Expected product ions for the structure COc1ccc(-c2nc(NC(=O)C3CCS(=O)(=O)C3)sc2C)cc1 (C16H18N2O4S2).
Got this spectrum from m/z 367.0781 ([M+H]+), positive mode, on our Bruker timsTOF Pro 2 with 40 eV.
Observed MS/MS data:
m/e: 129.0006, 164.0294, 179.0532, 206.0513, 220.0672, 221.0749, 223.0724, 233.0743, 247.0540, 275.0854, 367.0778
Height: 39, 32, 37, 48, 24, 999, 60, 57, 32, 49, 48
ann: C5H5O2S+, -, -, C10H10N2OS+, C11H12N2OS+, C11H13N2OS+, -, C12H13N2OS+, C12H11N2O2S+, C14H15N2O2S+, C16H19N2O4S2+
Ion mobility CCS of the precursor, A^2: 187.9
